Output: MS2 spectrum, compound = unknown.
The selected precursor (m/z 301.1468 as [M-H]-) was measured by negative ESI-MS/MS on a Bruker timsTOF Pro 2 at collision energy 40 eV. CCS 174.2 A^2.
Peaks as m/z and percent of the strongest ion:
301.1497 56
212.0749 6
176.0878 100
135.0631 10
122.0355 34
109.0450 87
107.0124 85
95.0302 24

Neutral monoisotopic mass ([M-H]-): 301.1468 + 1.0073 = 302.1541 Da
25 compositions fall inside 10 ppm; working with C16H19FN4O (-0.7 ppm; RDBE 9).
Candidate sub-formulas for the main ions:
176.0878 C11H11FN-, loss of C5H7N3O
122.0355 C5H4N3O-, loss of C11H14FN
109.0450 C7H6F-, loss of C9H12N4O
107.0124 C4HN3O-, loss of C12H17FN
95.0302 C6H4F-, loss of C10H14N4O
Cleavage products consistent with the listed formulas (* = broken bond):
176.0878 *N1CCC(Cc2ccc(F)cc2)C1
122.0355 *C(=O)Nc1ccnn1C
109.0450 *Cc1ccc(F)cc1
107.0124 *C(=O)Nc1ccnn1*
Confirmed: O=C(Nc1ccnn1C)N1CCC(Cc2ccc(F)cc2)C1 (C16H19FN4O).
